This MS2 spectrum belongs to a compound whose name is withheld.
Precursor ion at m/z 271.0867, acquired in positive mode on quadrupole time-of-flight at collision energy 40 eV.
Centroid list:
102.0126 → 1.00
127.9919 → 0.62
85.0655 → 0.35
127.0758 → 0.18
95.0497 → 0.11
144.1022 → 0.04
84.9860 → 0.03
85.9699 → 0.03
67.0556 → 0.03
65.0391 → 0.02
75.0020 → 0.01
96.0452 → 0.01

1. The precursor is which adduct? [M+H]+
2. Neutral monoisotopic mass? 270.0787
3. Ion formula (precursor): C10H15N4O3S+
4. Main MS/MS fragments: 127.9919 C3H2N3OS+; 102.0126 C2H4N3S+; 85.0655 C5H9O+
5. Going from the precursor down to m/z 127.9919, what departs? C7H13NO2
6. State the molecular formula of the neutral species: C10H14N4O3S
7. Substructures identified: ester, methoxy, urea
8. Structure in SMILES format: COC(=O)CC1(NC(=O)Nc2nncs2)CCC1
